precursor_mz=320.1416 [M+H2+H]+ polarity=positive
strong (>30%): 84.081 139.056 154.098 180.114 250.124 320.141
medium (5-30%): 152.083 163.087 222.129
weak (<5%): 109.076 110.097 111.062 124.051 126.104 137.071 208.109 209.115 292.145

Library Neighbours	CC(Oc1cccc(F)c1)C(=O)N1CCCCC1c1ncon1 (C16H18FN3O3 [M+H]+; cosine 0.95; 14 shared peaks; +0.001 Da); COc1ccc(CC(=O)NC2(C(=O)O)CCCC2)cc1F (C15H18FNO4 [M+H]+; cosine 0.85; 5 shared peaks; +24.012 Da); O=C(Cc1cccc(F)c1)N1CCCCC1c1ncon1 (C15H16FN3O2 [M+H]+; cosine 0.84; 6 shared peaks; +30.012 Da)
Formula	C16H19N3O2S
Precursor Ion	C16H22N3O2S+
Groups	amide, piperidine, thiophene
Smiles	NC(=O)C1CCN(C(=O)c2cccn2Cc2cccs2)CC1
Name	1-{1-[(thiophen-2-yl)methyl]-1H-pyrrole-2-carbonyl}piperidine-4-carboxamide
Instrument	Bruker timsTOF Pro 2
Collision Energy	20 eV
Ccs	170.1
